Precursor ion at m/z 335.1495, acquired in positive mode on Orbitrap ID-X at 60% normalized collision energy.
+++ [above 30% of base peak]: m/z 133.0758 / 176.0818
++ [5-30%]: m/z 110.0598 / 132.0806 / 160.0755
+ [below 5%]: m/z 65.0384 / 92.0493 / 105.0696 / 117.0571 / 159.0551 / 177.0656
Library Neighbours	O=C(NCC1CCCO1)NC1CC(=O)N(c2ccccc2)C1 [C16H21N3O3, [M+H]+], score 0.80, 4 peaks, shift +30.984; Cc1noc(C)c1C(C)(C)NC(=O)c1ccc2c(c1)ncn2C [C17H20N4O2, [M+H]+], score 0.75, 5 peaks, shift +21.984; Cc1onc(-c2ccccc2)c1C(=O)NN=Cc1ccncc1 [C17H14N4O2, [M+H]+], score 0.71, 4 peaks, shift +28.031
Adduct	[M+H]+
Neutral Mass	334.1430
Formula	C19H18N4O2
Fragments	176.0818 C9H10N3O+; 133.0758 C8H9N2+; 132.0806 C9H10N+
Groups	amide, lactam, benzene ring, pyridine, imidazole
Smiles	Cc1ccc2ncc(C(=O)NC(C)c3ccc4c(c3)CC(=O)N4)n2c1
